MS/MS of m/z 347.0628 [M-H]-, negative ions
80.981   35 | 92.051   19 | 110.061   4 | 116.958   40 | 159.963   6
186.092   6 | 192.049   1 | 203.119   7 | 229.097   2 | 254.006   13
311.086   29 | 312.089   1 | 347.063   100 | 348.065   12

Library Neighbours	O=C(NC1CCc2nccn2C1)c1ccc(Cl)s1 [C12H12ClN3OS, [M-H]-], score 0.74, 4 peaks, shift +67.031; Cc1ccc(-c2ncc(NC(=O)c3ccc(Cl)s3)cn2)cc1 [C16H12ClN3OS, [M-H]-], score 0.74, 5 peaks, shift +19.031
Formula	C17H17ClN2O2S
Smiles	O=C(Nc1ccccc1)C1CCN(C(=O)c2ccc(Cl)s2)CC1
Instrument	Bruker timsTOF Pro 2
Collision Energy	20/40/60 eV combined
Ccs	186.9
